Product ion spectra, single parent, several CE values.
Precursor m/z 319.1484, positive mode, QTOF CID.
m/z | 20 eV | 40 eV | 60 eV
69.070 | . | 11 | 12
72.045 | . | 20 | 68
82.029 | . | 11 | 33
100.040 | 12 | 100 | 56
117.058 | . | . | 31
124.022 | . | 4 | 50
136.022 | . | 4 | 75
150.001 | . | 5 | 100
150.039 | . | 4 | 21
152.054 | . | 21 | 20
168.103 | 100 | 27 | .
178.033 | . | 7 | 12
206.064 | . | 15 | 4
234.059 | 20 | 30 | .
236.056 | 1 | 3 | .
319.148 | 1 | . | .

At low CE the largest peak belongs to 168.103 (C9H14NO2+); by high CE, 150.001 (C7H4NOS+) is largest.
The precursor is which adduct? [M+H]+. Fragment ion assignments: 234.059 C12H12NO2S+, 206.064 C11H12NOS+, 178.033 C9H8NOS+, 168.103 C9H14NO2+, 152.054 C8H10NS+, 150.039 C8H8NS+, 150.001 C7H4NOS+, 136.022 C7H6NS+. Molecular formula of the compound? C17H22N2O2S. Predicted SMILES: C1CC(CNC(=O)CCC(=O)N2CCSc3ccccc32)C1.
